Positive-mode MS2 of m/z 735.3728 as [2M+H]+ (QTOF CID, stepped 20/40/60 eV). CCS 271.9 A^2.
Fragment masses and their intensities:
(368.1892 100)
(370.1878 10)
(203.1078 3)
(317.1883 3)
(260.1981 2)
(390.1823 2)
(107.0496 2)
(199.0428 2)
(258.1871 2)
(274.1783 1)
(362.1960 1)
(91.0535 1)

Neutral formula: C19H29NO4S
Q: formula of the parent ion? C38H59N2O8S2+
Assigned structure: CC(CC(=O)NCc1ccc(S(=O)(=O)CCO)cc1)C1CCCCC1
Name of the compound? 3-cyclohexyl-N-{[4-(2-hydroxyethanesulfonyl)phenyl]methyl}butanamide
